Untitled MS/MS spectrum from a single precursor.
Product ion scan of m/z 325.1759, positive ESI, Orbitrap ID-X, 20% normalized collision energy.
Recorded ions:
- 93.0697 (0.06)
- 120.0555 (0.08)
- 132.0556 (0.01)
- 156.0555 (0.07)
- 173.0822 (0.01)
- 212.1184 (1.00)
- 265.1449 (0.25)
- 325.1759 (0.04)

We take [M+H]+, so the intact neutral weighs 325.1759 - 1.0073 = 324.1686 Da.
Candidates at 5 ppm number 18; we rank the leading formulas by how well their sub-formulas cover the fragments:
C17H20N6O -3.8 ppm, 100%
C9H24N8O3S -1.8 ppm, 89%
C12H20F4N6 +0.2 ppm, 71%
C10H25N6O4P +3.5 ppm, 71%
Result: C17H20N6O explains the most MS/MS signal at -3.8 ppm, RDBE 11.
Explaining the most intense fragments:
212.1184 C13H14N3+, loss of C4H7N3O
156.0555 C9H6N3+, loss of C8H15N3O
120.0555 C6H6N3+, loss of C11H15N3O
93.0697 C7H9+, loss of C10H12N6O
Hence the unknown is COCc1cn(C2CC3CCC(C2)N3c2ncccc2C#N)nn1, corresponding to C17H20N6O.
